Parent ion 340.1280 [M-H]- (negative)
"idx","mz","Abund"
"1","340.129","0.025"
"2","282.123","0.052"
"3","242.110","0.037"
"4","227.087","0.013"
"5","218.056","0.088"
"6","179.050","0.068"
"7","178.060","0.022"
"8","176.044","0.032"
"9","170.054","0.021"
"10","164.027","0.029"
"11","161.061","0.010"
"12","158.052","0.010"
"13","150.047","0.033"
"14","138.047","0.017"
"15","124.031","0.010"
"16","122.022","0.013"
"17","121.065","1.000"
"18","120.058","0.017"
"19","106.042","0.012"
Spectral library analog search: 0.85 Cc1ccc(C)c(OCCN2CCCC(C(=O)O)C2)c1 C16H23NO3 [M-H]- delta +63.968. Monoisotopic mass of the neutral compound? 341.1351. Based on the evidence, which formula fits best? C16H18F3N3O2. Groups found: amide, benzene ring, pyrazole, trifluoromethyl. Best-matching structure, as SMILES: Cc1cc(C)cc(OCC(=O)Nc2c(C(F)(F)F)c(C)nn2C)c1. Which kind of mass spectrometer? Bruker timsTOF Pro 2. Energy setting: 40 eV. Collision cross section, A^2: 178.9.
